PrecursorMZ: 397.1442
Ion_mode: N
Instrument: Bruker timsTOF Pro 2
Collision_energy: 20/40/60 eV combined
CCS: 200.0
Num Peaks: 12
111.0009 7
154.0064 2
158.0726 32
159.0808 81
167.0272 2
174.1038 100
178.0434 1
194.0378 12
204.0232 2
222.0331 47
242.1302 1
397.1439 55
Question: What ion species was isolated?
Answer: [M-H]-
Question: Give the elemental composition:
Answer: C21H23ClN4O2
Question: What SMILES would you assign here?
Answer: N(C)(C)c1cc(C#N)c(NC(=O)CCCNC(=O)c2ccc(Cl)cc2)cc1C
